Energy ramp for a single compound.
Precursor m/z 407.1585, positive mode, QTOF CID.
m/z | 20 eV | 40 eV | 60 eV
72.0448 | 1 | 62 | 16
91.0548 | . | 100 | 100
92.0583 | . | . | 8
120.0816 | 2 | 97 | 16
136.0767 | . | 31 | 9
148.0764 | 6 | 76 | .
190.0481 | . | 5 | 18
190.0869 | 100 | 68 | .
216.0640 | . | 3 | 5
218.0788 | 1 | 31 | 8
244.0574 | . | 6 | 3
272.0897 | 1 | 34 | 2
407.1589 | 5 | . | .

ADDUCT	[M+H]+
FRAGMENTS	272.0897 C13H13F3NO2+; 218.0788 C10H11F3NO+; 190.0481 C8H7F3NO+; 91.0548 C7H7+; 72.0448 C3H6NO+
FORMULA	C21H21F3N2O3
SMILES	O=C(Cc1ccccc1)NCCC(=O)N1CCCc2cc(OC(F)(F)F)ccc21
